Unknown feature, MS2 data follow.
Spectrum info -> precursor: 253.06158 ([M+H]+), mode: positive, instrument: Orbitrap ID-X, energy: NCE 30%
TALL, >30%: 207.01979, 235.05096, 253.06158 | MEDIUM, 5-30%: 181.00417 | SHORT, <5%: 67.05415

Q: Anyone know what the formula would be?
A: C9H11F3N2OS
Q: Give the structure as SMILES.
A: C1C(O)CCCN1c1ncc(C(F)(F)F)s1
